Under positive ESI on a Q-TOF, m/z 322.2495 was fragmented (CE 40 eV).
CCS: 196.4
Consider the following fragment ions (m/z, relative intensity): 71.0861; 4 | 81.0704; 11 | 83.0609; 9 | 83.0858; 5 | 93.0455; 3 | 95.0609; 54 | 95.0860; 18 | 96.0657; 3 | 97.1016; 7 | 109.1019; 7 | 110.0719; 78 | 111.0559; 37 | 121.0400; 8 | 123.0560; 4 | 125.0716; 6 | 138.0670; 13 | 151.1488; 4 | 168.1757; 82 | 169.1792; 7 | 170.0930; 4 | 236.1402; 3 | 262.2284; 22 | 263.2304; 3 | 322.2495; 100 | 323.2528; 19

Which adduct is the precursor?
[M+H]+
What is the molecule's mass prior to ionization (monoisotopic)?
321.2416
Give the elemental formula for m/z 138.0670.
C6H8N3O+
Interpret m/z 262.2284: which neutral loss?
C2H4O2
Elemental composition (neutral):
C18H31N3O2
Sum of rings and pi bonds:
5
Present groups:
amide, methoxy, pyrazole
Structure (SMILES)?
C1CC(NC(=O)C(OC)c2cnn(C)c2)CCC1C(C)(C)CC
